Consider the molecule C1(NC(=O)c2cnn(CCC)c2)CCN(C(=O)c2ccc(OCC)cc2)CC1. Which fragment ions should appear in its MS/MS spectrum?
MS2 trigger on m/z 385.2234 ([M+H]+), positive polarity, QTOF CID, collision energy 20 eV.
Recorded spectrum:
121.029 5 C7H5O2+
137.071 6 C7H9N2O+
149.060 100 C9H9O2+
219.161 3 C12H19N4+
231.150 2 C14H19N2O+
385.224 10 C21H29N4O3+
Collision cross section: 206.5
